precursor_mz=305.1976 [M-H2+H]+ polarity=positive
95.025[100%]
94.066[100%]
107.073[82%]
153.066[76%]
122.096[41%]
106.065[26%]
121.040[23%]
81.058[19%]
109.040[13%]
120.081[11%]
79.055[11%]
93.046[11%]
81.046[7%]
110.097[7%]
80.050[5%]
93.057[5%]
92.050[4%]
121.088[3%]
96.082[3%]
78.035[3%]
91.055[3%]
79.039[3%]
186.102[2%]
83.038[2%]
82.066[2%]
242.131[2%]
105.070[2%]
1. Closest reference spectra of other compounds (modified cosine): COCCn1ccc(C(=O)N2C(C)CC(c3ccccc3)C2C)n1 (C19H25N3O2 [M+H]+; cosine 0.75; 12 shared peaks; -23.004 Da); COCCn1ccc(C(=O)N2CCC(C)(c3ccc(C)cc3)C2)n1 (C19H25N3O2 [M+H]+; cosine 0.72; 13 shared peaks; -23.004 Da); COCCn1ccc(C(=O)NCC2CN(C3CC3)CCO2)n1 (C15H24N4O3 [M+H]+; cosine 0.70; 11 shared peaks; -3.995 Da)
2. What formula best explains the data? C16H26N4O2
3. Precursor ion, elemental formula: C16H25N4O2+
4. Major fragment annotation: 153.066 C7H9N2O2+; 122.096 C8H12N+; 107.073 C7H9N+; 95.025 C4H3N2O+; 94.066 C6H8N+
5. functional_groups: amide; methoxy; tertiary amine; piperidine; pyrrolidine; pyrazole
6. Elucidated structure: COCCn1ccc(C(=O)N2CCCC3(CCN(C)C3)C2)n1
7. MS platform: Bruker timsTOF Pro 2
8. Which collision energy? 60 eV
9. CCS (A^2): 174.3
